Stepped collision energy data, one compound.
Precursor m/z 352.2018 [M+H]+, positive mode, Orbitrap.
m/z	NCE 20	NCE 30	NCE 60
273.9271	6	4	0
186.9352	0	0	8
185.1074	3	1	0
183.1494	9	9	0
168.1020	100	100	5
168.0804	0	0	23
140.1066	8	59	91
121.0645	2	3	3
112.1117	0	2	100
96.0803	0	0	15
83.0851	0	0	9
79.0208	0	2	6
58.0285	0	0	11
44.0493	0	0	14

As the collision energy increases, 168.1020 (C9H14NO2+) gives way to 112.1117 (C7H14N+) as the dominant ion.
Fragments	168.1020 C9H14NO2+; 168.0804 C12H10N+; 140.1066 C8H14NO+; 112.1117 C7H14N+; 96.0803 C6H10N+; 58.0285 C2H4NO+; 44.0493 C2H6N+
Formula	C21H25N3O2
Name	2-(2-oxoazocan-1-yl)-N-[phenyl(pyridin-2-yl)methyl]acetamide
Smiles	O=C(CN1CCCCCCC1=O)NC(c1ccccc1)c1ccccn1
